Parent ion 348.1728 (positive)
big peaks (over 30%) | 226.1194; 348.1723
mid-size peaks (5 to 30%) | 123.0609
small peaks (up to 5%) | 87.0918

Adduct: [M+H]+
Formula: C18H22FN3O3
Fragments: 226.1194 C10H16N3O3+, 123.0609 C8H8F+
Smiles: C1(=O)CCC(=O)N1CC(=O)N1CCN(C(C)c2ccccc2F)CC1
Instrument: Bruker timsTOF Pro 2
Collision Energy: 20 eV
Ccs: 177.7
